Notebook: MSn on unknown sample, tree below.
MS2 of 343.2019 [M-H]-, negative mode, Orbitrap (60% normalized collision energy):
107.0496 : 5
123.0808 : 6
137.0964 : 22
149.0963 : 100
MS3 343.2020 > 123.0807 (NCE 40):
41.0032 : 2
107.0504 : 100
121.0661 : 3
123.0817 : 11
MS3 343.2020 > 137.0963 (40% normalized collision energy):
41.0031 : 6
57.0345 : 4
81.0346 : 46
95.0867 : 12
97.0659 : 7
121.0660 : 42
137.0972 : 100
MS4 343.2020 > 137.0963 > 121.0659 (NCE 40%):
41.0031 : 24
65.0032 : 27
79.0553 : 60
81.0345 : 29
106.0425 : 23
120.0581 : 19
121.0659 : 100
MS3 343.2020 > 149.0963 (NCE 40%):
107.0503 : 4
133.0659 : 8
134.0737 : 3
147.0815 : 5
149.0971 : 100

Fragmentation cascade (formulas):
C20H27N2O3- -(C12H16N2O2)-> C8H11O-
C20H27N2O3- -(C11H14N2O2)-> C9H13O- -(CH4)-> C8H9O-
C20H27N2O3- -(C10H14N2O2)-> C10H13O-
{"formula": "C20H28N2O3", "smiles": "Cc1ccc(C(C)C)c(OCC(=O)NN=C2CC(=O)CC(C)(C)C2)c1", "name": "N'-[(1Z)-3,3-dimethyl-5-oxocyclohexylidene]-2-[5-methyl-2-(propan-2-yl)phenoxy]acetohydrazide"}
